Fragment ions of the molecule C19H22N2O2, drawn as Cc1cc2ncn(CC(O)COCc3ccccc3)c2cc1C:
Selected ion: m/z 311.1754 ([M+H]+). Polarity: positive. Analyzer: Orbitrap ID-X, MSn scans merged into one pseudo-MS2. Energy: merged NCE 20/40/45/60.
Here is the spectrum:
311.1753:999[C19H23N2O2+] 91.0540:836[C7H7+] 147.0914:753[C9H11N2+] 65.0384:371 131.0602:220[C8H7N2+] 132.0680:153[C8H8N2+] 145.0758:65[C9H9N2+] 63.0228:45 51.0229:43 120.0806:40 237.1386:38[C16H17N2+] 219.1127:32[C12H15N2O2+] 104.0493:27 77.0384:27[C6H5+] 41.0386:23[C3H5+] 93.0698:22[C7H9+]
